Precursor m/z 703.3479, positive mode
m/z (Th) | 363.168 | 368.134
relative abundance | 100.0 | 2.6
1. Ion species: [2M+Na]+
2. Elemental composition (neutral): C20H24N2O3
3. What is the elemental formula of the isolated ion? C40H48N4NaO6+
4. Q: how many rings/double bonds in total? 10
5. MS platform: Bruker timsTOF Pro 2
6. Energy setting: 40 eV
7. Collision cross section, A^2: 270.7
